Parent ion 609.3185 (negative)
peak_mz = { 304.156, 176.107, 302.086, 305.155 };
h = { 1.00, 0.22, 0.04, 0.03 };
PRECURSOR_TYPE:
[2M-H]-
Predicted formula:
C17H23NO4
Main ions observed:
304.156 C17H22NO4-, 176.107 C11H14NO-
Which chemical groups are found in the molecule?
carboxylic acid; amide; benzene ring
Output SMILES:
CC(C)(C(=O)NCc1cccc(C(=O)O)c1)C1CCCCO1
Instrument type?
Bruker timsTOF Pro 2
Collision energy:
20/40/60 eV combined
CCS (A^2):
244.1
